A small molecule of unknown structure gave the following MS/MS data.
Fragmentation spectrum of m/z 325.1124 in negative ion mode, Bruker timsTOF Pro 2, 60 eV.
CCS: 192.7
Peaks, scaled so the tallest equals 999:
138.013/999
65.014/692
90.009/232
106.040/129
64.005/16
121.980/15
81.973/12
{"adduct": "[M-H]-", "formula": "C17H18N4OS", "smiles": "Cc1ccccc1C1(NC(=O)Nc2snc(C)c2C#N)CCC1"}
